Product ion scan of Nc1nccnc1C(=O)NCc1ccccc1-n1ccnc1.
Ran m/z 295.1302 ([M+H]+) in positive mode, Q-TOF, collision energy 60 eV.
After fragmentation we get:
156.069 [100]
103.055 [94]
130.066 [85]
77.039 [30]
155.061 [24]
116.050 [15]
Collision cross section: 168.1
